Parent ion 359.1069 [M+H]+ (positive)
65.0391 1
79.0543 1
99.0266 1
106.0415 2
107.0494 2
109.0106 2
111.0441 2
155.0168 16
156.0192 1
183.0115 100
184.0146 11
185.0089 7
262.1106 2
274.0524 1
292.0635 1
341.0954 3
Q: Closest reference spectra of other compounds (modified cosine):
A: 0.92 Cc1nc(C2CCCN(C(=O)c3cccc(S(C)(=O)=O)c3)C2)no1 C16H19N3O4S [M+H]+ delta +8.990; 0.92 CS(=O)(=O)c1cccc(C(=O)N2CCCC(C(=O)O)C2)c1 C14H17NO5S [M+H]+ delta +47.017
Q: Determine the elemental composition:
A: C18H18N2O4S
Q: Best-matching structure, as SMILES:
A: c1c(C(=O)Nc2cccc(OCCCC#N)c2)cccc1S(C)(=O)=O
Q: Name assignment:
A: N-[3-(3-cyanopropoxy)phenyl]-3-methanesulfonylbenzamide
Q: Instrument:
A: Bruker timsTOF Pro 2
Q: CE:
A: 40 eV
Q: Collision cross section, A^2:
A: 188.2
